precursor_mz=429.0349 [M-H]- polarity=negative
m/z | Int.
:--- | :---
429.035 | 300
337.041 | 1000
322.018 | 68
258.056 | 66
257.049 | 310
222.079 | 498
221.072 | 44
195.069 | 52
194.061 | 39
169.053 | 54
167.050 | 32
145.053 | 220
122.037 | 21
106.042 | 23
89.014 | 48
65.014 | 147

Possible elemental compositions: C26H8ClFN4 (+0.1 ppm), C17H19ClN2O5S2 (-0.5 ppm), C23H8F6O2 (-1.6 ppm), C11H11F4N6O6P (+1.8 ppm), C24H12F2N2S2 (+2.7 ppm); 180 CHNOPSFCl formulas within 5 ppm. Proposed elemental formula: C17H19ClN2O5S2. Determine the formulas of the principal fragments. 337.041 C15H14ClN2O3S-; 169.053 C8H10ClN2-. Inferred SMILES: COc1ccc(S(=O)(=O)Nc2ccc(Cl)c(N3CCCS3(=O)=O)c2)cc1C. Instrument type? Orbitrap ID-X, MSn scans merged into one pseudo-MS2. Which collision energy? NCE 20/40/45/60 merged.
